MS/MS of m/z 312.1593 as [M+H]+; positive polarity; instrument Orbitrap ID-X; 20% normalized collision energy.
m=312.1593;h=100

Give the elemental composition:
C19H21NO3
Which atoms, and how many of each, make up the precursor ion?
C19H22NO3+
